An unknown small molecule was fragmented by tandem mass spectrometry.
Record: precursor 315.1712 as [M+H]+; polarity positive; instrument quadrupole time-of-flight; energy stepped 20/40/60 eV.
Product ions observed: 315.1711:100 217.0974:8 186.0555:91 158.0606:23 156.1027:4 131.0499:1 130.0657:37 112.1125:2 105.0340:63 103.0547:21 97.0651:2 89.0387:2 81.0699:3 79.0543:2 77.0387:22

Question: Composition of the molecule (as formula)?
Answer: C18H22N2O3
Question: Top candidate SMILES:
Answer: Cc1nc(C(=O)N(C)CC2CCCCO2)c(-c2ccccc2)o1
